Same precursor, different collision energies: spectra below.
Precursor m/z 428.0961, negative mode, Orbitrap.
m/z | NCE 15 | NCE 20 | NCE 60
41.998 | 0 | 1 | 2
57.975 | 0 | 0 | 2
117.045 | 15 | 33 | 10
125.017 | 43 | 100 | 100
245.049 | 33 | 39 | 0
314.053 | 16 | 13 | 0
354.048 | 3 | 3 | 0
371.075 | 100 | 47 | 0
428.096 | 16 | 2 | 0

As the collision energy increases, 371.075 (C16H15N6OS2-) gives way to 125.017 (C5H5N2S-) as the dominant ion.
Ion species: [M-H]-. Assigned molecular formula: C18H19N7O2S2. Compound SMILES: CNC(=O)NC(=O)CSc1nnc(CSc2ccc(C)nn2)n1-c1ccccc1.
